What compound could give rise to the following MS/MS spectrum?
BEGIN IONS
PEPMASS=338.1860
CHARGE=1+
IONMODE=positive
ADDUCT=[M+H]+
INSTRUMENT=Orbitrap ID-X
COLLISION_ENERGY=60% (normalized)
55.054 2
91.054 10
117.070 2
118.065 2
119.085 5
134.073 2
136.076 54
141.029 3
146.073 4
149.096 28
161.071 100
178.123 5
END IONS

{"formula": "C20H23N3O2", "smiles": "COc1ccc2c(c1)CCN(C(=O)Nc1ccc3c(n1)CCC3)CC2"}
